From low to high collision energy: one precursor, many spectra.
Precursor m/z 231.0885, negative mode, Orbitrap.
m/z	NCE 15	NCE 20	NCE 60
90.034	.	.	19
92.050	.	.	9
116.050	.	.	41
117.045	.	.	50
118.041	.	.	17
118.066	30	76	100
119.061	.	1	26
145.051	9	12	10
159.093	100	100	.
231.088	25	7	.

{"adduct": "[M-H]-", "fragments": "145.051 C7H5N4-, 118.041 C6H4N3-", "formula": "C11H12N4O2", "smiles": "CC(C)(C(=O)O)n1cc(-c2ccccn2)nn1"}
